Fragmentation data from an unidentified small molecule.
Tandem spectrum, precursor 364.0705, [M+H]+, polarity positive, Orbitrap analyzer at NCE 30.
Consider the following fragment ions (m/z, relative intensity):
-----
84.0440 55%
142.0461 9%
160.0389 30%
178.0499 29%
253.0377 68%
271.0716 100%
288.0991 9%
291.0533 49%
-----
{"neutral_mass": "363.0622", "precursor_ion": "C16H15ClN3O5+", "fragments": "271.0716 C14H11N2O4+, 253.0377 C11H10ClN2O3+, 84.0440 C4H6NO+", "formula": "C16H14ClN3O5", "rdbe": "11", "groups": "amide, imide, benzene ring", "smiles": "O=C(CCl)NCc1cccc2c1C(=O)N(C1CCC(=O)NC1=O)C2=O", "name": "TNF-alpha-IN-1"}
